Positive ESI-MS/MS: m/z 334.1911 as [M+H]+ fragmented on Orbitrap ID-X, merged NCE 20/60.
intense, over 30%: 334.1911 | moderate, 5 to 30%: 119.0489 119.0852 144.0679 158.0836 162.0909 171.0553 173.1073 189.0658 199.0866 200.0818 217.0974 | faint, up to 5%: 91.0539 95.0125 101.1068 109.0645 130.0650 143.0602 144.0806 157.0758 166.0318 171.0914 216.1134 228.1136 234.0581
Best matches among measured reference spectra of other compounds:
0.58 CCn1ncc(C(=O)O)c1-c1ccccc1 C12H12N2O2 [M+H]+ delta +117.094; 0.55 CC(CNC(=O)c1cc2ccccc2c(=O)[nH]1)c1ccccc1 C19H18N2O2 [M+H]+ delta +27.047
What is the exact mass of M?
333.1841
Chemical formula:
C21H23N3O
Note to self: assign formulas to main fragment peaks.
200.0818 C11H10N3O+; 199.0866 C12H11N2O+; 173.1073 C11H13N2+; 171.0553 C10H7N2O+; 162.0909 C10H12NO+
Sum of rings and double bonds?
12
Structural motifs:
amide, benzene ring, pyridine
Inferred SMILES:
n1(CC)cc(-c2ccncc2)cc1C(=O)NCc1cc(C)ccc1C
Name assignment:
N-[(2,5-DIMETHYLPHENYL)METHYL]-1-ETHYL-4-(PYRIDIN-4-YL)-1H-PYRROLE-2-CARBOXAMIDE
